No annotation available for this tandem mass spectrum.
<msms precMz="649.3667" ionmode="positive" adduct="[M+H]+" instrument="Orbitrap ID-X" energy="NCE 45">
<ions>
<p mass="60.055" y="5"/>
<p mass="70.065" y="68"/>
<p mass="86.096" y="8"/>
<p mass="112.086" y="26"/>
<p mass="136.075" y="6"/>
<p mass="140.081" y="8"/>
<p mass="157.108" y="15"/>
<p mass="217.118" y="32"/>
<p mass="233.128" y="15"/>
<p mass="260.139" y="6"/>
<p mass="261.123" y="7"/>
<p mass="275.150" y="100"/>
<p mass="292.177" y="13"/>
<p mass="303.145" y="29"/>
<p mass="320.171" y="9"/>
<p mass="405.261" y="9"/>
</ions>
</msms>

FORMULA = C30H48N8O8
NAME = proctolin
SMILES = CC(C)CC(NC(=O)C(Cc1ccc(O)cc1)NC(=O)C(N)CCCN=C(N)N)C(=O)N1CCCC1C(=O)NC(C(=O)O)C(C)O
